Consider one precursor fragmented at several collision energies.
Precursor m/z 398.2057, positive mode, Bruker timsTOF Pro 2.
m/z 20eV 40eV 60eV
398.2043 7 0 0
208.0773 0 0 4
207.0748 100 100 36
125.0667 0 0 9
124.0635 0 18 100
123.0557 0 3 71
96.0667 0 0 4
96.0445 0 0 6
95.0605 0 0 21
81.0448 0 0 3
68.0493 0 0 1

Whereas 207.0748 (C8H10F3N2O+) is the most intense fragment under gentle conditions, 124.0635 (C6H8N2O+) prevails under harsh ones.
- What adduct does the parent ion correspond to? [M+H]+
- Main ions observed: 207.0748 C8H10F3N2O+, 124.0635 C6H8N2O+, 123.0557 C6H7N2O+, 95.0605 C5H7N2+
- Neutral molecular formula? C20H26F3N3O2
- Proposed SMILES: n1(C)nc(C)c(CN2CCC(OCc3ccccc3)CC2)c1OCC(F)(F)F
